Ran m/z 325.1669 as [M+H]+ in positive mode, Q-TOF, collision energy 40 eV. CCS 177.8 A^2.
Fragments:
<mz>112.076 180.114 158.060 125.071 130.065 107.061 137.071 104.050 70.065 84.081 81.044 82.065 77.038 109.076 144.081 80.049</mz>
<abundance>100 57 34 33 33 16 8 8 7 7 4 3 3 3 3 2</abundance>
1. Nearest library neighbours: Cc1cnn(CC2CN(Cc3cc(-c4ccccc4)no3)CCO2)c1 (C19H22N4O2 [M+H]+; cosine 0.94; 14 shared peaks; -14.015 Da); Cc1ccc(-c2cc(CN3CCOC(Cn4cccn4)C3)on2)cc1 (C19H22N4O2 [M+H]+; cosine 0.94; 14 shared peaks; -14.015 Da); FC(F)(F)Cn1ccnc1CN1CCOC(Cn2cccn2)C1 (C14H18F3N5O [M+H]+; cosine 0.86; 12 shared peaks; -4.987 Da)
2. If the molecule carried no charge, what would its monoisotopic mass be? 324.1586
3. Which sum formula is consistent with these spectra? C18H20N4O2
4. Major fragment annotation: 180.114 C9H14N3O+; 158.060 C10H8NO+; 137.071 C7H9N2O+; 130.065 C9H8N+; 125.071 C6H9N2O+; 112.076 C6H10NO+; 107.061 C6H7N2+; 70.065 C4H8N+
5. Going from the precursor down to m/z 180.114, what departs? C9H7NO
6. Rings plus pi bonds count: 11
7. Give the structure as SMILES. c1ccc(-c2cc(CN3CCOC(Cn4cccn4)C3)on2)cc1
